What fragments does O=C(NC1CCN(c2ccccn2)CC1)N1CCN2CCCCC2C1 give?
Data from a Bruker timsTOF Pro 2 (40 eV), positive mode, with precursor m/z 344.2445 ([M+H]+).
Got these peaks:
141.1390 : 100 "C8H17N2+", 204.1136 : 51 "C11H14N3O+", 107.0606 : 18 "C6H7N2+", 161.1075 : 14 "C10H13N2+", 167.1183 : 12 "C9H15N2O+", 139.1232 : 11 "C8H15N2+", 98.0969 : 7 "C6H12N+", 133.0756 : 5 "C8H9N2+", 159.0907 : 3 "C10H11N2+"
CCS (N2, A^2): 188.4
